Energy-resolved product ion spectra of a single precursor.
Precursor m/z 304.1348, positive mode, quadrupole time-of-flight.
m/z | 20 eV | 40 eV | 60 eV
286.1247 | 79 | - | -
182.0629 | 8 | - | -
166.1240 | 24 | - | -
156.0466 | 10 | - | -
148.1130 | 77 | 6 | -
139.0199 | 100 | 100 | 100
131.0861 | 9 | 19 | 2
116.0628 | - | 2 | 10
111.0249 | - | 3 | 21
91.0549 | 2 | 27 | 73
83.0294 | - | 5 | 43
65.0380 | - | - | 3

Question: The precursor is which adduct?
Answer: [M+H]+
Question: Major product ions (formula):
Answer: 286.1247 C17H17FNO2+; 156.0466 C7H7FNO2+; 139.0199 C7H4FO2+; 111.0249 C6H4FO+; 83.0294 C5H4F+
Question: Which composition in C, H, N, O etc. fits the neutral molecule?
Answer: C17H18FNO3
Question: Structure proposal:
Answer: CC(NC(=O)c1ccc(O)cc1F)C(O)Cc1ccccc1
